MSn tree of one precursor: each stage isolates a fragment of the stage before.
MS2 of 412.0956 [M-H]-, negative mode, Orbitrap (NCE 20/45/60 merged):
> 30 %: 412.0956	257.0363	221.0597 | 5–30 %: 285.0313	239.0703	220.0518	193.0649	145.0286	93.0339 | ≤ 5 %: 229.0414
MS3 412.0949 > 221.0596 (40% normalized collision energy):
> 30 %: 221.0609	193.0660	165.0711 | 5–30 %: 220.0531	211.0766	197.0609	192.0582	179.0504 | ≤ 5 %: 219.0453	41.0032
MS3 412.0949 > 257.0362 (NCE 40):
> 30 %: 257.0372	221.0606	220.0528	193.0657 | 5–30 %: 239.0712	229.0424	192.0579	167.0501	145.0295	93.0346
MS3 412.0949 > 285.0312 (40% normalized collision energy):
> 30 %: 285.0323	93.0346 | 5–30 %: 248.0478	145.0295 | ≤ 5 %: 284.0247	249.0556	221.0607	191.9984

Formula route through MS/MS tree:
C22H19ClNO5- -(C7H9NO3)-> C15H10ClO2-
C22H19ClNO5- -(C6H9NO2)-> C16H10ClO3-
- Determine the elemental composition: C22H20ClNO5
- Best-matching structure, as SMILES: O=C1C(=O)N(CC2CCCO2)C(c2ccc(O)cc2)C1=C(O)c1ccc(Cl)cc1
